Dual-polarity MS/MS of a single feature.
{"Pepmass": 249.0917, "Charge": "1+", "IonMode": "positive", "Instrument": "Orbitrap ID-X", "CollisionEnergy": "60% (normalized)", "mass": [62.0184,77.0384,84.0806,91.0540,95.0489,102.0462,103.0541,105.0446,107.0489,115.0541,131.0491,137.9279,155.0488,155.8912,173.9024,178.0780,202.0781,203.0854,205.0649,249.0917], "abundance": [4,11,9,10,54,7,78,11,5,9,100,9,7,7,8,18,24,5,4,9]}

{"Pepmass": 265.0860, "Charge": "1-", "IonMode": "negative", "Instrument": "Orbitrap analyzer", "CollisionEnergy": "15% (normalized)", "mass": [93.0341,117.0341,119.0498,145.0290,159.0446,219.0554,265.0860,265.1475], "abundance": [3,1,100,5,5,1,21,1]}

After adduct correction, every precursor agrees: 266.0950 from 249.0917 as [M+H-H2O]+, 266.0933 from 265.0860 as [M-H]-.
Formula	C17H14O3
Fragments	from the [M-H]- precursor, 145.0290 C9H5O2-; 119.0498 C8H7O-
Class	Hydroxycinnamic acids and derivatives
Name	2-HBA
Smiles	O=C(C=Cc1ccccc1O)C=Cc1ccccc1O
